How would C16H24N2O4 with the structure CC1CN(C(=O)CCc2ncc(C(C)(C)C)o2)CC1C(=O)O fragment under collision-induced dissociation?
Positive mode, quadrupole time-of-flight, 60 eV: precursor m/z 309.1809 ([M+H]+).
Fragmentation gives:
> 30 %: 77.0386 [C6H5+], 79.0542 [C6H7+], 81.0698 [C6H9+], 98.0966 [C6H12N+], 134.0968 [C9H12N+] | 5–30 %: 72.0444 [C3H6NO+], 82.0646 [C5H8N+], 83.0490 [C5H7O+], 84.0447 [C4H6NO+], 84.0807 [C5H10N+], 91.0541, 94.0654 [C6H8N+], 96.0811 [C6H10N+], 100.0396 [C4H6NO2+], 106.0651 [C7H8N+], 107.0860, 110.0963 [C7H12N+], 112.0763 [C6H10NO+], 120.0807 [C8H10N+] | ≤ 5 %: 108.0804 [C7H10N+]
